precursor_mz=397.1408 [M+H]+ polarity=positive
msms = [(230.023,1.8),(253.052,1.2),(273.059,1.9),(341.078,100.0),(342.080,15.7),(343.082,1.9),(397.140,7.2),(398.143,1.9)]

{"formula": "C17H16F4N6O", "fragments": "341.078 C13H9F4N6O+", "smiles": "CC(C)(C)n1cc(NC(=O)c2nnn(-c3ccc(F)cc3)c2C(F)(F)F)cn1", "instrument": "Bruker timsTOF Pro 2", "collision_energy": "20 eV", "ccs": "197.2"}
